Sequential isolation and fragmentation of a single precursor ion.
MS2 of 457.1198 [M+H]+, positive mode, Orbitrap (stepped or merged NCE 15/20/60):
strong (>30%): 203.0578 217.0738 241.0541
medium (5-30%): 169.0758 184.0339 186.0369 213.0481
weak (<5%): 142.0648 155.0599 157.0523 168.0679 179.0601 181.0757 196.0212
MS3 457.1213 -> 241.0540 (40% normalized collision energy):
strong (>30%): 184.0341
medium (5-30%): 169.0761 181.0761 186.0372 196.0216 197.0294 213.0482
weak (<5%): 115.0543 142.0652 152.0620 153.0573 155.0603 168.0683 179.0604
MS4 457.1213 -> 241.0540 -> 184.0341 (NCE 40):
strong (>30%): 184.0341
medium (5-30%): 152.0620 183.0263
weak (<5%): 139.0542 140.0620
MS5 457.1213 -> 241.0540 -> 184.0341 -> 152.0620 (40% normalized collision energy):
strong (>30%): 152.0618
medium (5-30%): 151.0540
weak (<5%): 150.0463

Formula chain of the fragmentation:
C21H22ClN6O2S+ -(C9H13ClN2O2)-> C12H9N4S+
Formula	C21H21ClN6O2S
Smiles	CCCCc1nc(Cl)c(C(=O)OC)n1Cc1ccc(-c2ccccc2-c2nn[nH]n2)s1
